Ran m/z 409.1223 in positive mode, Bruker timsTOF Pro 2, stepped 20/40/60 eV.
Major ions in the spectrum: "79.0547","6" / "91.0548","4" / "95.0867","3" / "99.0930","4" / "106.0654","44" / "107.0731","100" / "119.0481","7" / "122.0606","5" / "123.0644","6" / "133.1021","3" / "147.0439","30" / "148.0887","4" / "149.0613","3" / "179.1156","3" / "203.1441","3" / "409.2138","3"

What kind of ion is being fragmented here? [M+H]+
Give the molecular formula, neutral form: C22H20N2O4S
Give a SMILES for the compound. CN(c1ccccc1)S(=O)(=O)c1cccc(NC(=O)c2ccc3c(c2)CCO3)c1
Can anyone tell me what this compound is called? N-{3-[methyl(phenyl)sulfamoyl]phenyl}-2,3-dihydro-1-benzofuran-5-carboxamide
